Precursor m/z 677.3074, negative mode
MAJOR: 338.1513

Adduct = [2M-H]-
Formula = C19H21N3O3
Fragments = 338.1513 C19H20N3O3-
Instrument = Bruker timsTOF Pro 2
Collision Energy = 20 eV
Ccs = 248.3
